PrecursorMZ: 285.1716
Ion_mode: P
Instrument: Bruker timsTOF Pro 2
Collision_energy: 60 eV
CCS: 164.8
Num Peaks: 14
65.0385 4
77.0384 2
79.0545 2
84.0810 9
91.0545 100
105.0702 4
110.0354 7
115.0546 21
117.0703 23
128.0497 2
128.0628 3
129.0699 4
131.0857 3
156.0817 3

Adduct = [M+H]+
Formula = C16H20N4O
Smiles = O=C(Nc1cn[nH]c1)N1CCCCC1Cc1ccccc1
